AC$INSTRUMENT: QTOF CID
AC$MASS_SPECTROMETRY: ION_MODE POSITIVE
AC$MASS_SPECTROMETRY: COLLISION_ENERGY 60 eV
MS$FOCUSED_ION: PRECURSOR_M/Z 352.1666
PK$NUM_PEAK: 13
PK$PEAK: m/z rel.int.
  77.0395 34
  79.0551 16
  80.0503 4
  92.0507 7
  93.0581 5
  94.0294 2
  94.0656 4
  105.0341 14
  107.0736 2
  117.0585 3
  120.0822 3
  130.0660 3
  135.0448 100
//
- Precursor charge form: [M+H]+
- Determine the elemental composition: C20H21N3O3
- Detected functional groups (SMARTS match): lactam, secondary amine, benzene ring, pyridine
- Structure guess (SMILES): O=C1CC(NCc2cccc3c2OCO3)C(c2cccnc2)N1C1CC1
